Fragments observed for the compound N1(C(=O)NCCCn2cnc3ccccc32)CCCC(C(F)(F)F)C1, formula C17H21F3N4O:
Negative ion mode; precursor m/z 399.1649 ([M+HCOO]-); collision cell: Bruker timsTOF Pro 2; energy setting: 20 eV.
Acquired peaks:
353.1599;100 <C17H20F3N4O-> / 333.1549;88 / 293.1403;18 <C17H17N4O-> / 117.0457;12 <C7H5N2->
CCS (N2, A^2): 192.3
